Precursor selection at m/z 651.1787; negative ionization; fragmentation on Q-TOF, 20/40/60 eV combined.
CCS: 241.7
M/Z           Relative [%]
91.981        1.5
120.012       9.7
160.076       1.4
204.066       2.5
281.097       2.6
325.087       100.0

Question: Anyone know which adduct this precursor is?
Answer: [2M-H]-
Question: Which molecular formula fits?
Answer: C14H18N2O5S
Question: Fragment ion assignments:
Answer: 120.012 C3H6NO2S-
Question: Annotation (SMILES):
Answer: Cc1ccc(C(=O)O)cc1NC(=O)CCN1CCCS1(=O)=O
Question: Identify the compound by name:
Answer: 3-[3-(1,1-dioxo-1lambda6,2-thiazolidin-2-yl)propanamido]-4-methylbenzoic acid
